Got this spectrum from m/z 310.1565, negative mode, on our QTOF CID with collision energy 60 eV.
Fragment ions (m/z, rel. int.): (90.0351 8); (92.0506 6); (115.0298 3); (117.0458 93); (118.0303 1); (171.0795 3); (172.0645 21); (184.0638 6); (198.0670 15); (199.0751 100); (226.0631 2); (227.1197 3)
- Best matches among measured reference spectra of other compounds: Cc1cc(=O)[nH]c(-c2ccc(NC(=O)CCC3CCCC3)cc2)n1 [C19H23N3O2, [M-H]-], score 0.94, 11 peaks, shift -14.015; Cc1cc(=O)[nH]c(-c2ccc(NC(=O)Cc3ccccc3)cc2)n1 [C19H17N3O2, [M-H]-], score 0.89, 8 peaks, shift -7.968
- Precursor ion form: [M-H]-
- Formulas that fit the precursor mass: C18H21N3O2 (+1.3 ppm), C12H23F2N3O4 (-6.1 ppm), C14H17N9 (+9.9 ppm); 26 CHNOPSFCl formulas within 10 ppm
- Which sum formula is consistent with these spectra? C18H21N3O2
- Seeing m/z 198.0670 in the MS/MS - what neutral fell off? C7H12O
- Resolved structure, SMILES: c1(-c2ccc(NC(=O)CC3CCCC3)cc2)nc(C)cc(=O)[nH]1
- What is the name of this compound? 2-cyclopentyl-N-[4-(4-methyl-6-oxo-1,6-dihydropyrimidin-2-yl)phenyl]acetamide
